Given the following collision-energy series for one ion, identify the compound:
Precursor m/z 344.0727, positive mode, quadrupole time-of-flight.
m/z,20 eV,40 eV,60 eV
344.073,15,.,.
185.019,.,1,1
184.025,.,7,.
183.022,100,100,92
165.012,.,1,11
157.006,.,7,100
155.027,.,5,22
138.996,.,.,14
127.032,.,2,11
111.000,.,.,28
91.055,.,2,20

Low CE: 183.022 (C9H8ClO2+) most intense. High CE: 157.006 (C7H6ClO2+) most intense.
Adduct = [M+H]+
Fragments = 183.022 C9H8ClO2+, 165.012 C9H6ClO+, 157.006 C7H6ClO2+, 155.027 C8H8ClO+, 138.996 C7H4ClO+, 127.032 C7H8Cl+, 111.000 C6H4Cl+, 91.055 C7H7+
Formula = C15H18ClNO4S
Smiles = O=S1(=O)CC2CN(Cc3cc4c(cc3Cl)OCCO4)CC2C1
